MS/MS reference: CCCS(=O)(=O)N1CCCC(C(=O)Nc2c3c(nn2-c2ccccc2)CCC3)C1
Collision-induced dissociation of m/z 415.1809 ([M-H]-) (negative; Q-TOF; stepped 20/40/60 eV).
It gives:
- 415.181: 0.888 "C21H27N4O3S-"
- 309.173: 1.000 "C18H21N4O-"
- 252.115: 0.027 "C15H14N3O-"
- 198.104: 0.168 "C12H12N3-"
- 148.044: 0.170 "C5H10NO2S-"
- 104.989: 0.027
